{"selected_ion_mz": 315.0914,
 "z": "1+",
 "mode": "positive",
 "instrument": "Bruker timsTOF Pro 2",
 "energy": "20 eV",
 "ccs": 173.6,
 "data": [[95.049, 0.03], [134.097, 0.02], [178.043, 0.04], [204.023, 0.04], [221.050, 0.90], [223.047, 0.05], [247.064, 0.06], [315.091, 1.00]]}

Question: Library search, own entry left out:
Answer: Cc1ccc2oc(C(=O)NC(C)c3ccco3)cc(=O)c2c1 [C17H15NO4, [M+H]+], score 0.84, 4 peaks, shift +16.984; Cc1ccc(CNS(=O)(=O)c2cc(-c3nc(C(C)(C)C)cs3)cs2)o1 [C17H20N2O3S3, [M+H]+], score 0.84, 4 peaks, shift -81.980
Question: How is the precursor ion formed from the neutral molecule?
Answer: [M+H]+
Question: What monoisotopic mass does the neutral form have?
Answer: 314.0837
Question: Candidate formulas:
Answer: C11H17ClF2N2O4 (-1.2 ppm), C15H14N4O2S (+1.2 ppm), C17H15ClN2O2 (+6.1 ppm), C12H18N4O2S2 (-9.5 ppm); 65 CHNOPSFCl formulas within 10 ppm
Question: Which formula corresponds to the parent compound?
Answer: C15H14N4O2S
Question: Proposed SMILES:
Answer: Cc1nc(-c2ncccn2)sc1C(=O)NC(C)c1ccco1
